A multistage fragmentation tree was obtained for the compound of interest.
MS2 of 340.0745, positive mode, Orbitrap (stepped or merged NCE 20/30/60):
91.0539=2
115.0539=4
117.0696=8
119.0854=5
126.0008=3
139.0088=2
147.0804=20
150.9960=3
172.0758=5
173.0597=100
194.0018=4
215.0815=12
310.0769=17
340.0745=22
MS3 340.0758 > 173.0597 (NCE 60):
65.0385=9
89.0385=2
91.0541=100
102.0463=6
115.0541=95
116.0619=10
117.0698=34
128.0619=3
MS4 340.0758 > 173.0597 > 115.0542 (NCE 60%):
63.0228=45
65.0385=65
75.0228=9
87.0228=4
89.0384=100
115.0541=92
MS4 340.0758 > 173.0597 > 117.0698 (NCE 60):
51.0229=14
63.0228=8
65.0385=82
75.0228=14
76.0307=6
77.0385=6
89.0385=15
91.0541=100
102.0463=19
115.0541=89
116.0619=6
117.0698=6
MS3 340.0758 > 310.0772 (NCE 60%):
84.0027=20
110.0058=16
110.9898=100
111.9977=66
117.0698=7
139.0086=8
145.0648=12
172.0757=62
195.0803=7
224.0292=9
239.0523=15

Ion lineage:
C17H14N3O3S+ -(C6H5N3OS)-> C11H9O2+ -(C2H2O2)-> C9H7+
C17H14N3O3S+ -(C6H5N3OS)-> C11H9O2+ -(C2O2)-> C9H9+
C17H14N3O3S+ -(NO)-> C17H14N2O2S+
What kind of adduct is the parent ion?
[M+H]+
Deduce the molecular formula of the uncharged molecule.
C17H13N3O3S
Structure, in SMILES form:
Cc1ccc2c(C)c(C(=O)Nc3nonc3-c3cccs3)oc2c1
